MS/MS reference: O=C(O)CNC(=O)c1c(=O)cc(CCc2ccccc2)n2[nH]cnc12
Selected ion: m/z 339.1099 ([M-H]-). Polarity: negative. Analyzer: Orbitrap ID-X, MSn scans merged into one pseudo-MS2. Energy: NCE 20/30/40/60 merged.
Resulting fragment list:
strong (>30%): 147.044 [C7H5N3O-] 238.098 [C14H12N3O-] 295.119 [C16H15N4O2-]
medium (5-30%): 100.004 [C3H2NO3-] 108.020 119.049 [C6H5N3-] 204.065 [C9H8N4O2-] 339.109 [C17H15N4O4-]
